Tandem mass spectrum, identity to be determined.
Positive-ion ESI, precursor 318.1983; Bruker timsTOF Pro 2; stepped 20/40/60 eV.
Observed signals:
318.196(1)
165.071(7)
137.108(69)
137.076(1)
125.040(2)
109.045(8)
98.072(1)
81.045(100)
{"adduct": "[M+H]+", "neutral_mass": "317.1903", "precursor_ion": "C18H25FN3O+", "formula": "C18H24FN3O", "rdbe": "8", "groups": "secondary amine; benzene ring; pyrazole; aryl fluoride", "smiles": "CC(C)(C)n1cc(CNC2CCCOc3ccc(F)cc32)cn1"}
